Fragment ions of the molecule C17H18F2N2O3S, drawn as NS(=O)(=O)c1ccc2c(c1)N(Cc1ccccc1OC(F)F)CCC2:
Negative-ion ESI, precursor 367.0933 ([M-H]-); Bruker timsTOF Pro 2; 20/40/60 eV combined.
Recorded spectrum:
- 78.9732(2) = HNO2S-
- 79.9811(4) = H2NO2S-
- 131.0739(3) = C9H9N-
- 147.0932(4)
- 173.0722(3)
- 194.0284(15) = C9H8NO2S-
- 195.0360(14)
- 196.0434(4) = C9H10NO2S-
- 209.0391(25) = C9H9N2O2S-
- 211.0552(100)
- 221.0389(6)
- 300.0718(5) = C16H14NO3S-
- 317.0969(67) = C16H17N2O3S-
- 367.0932(41) = C17H17F2N2O3S-
